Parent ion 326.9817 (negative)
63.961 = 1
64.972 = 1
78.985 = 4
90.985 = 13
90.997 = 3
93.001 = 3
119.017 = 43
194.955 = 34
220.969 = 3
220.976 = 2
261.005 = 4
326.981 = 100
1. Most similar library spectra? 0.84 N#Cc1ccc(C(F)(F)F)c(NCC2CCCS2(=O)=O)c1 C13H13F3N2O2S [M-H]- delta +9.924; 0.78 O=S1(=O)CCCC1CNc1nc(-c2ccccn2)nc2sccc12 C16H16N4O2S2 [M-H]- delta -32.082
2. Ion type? [M-H]-
3. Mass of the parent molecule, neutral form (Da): 327.9881
4. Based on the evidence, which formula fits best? C12H13BrN2O2S
5. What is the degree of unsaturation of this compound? 7
6. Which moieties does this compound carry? sulfone; aniline nitrogen; nitrile; benzene ring; aryl bromide
7. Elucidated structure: c1cc(NCC2CCCS2(=O)=O)c(C#N)cc1Br
8. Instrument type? Bruker timsTOF Pro 2
9. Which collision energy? 20 eV
10. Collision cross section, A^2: 162.6
